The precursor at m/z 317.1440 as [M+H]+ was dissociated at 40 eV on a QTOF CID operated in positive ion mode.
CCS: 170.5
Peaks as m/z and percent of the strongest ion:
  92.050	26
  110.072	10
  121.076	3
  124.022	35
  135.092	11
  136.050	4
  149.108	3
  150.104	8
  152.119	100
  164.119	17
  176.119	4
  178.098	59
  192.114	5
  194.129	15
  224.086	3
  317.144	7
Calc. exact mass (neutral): 316.1358. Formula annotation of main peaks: 178.098 C9H12N3O+, 152.119 C8H14N3+, 124.022 C6H6NS+. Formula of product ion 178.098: C9H12N3O+. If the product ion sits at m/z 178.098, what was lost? C7H9NS. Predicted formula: C16H20N4OS. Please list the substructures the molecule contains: amide, thioether, pyridine, pyrazole. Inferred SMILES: c1ncccc1CSCC(=O)Nc1c2c(nn1C)CCCC2.
